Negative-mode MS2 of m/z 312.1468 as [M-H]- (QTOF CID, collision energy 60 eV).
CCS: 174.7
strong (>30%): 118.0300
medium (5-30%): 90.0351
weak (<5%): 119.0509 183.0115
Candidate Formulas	C16H19N5O2 (+0.6 ppm), C10H25Cl2N7 (-2.5 ppm), C15H24ClN3O2 (-5.2 ppm), C9H24FN7S2 (+7.1 ppm), C9H24N5O5P (+8.2 ppm); 25 CHNOPSFCl formulas within 10 ppm
Formula	C16H19N5O2
Groups	methoxy; tertiary amine; nitrile; benzene ring; pyrrolidine
Smiles	COC1CN(CCOc2ccccc2C#N)CC1c1c[nH]nn1
Name	2-{2-[(3S,4S)-3-methoxy-4-(1H-1,2,3-triazol-4-yl)pyrrolidin-1-yl]ethoxy}benzonitrile
